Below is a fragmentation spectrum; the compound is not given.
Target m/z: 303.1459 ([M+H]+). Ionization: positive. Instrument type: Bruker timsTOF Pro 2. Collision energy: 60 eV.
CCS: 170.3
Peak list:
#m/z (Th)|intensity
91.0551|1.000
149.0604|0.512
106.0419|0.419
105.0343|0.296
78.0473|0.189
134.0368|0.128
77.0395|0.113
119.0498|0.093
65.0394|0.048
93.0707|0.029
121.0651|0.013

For [M+H]+ the neutral molecule weighs 303.1459 - 1.0073 = 302.1386.
32 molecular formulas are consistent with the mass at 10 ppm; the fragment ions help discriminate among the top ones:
C12H19FN4O4 -1.4 ppm, 100%
C15H18N4O3 +2.4 ppm, 100%
C13H23N2O4P -3.0 ppm, 100%
Parsimony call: C15H18N4O3 (+2.4 ppm, RDBE 9) beats C12H19FN4O4, which covers the fragments equally but needs more heteroatom kinds.
Product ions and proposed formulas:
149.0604 C9H9O2+, loss of C6H10N4O
106.0419 C5H4N3+, loss of C10H15NO3
105.0343 C7H5O+, loss of C8H14N4O2; benzoyl
91.0551 C7H7+, loss of C8H12N4O3
78.0473 C6H6+, loss of C9H13N4O3
It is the C15H18N4O3 compound drawn as COc1cc(C)ccc1C(=O)NC1CCOC1c1ncn[nH]1.
